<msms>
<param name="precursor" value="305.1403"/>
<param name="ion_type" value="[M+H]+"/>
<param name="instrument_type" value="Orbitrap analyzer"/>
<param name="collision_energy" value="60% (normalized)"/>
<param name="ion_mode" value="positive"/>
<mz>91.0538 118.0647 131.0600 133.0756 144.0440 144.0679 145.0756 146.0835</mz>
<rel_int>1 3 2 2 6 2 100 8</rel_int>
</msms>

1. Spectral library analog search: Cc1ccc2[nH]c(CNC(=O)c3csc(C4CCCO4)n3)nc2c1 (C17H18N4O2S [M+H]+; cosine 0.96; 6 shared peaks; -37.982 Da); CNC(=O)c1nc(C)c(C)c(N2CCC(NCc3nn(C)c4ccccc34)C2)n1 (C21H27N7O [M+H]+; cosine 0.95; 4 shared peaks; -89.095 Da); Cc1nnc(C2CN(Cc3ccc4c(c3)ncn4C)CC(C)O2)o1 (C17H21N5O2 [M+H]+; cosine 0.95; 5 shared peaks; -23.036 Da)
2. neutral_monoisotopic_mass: 304.1324
3. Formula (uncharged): C18H16N4O
4. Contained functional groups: amide; benzene ring; indole; imidazole
5. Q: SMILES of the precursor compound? Cn1cnc2cc(CNC(=O)c3ccc4cc[nH]c4c3)ccc21
6. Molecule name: N-[(1-METHYL-1H-1,3-BENZODIAZOL-5-YL)METHYL]-1H-INDOLE-6-CARBOXAMIDE
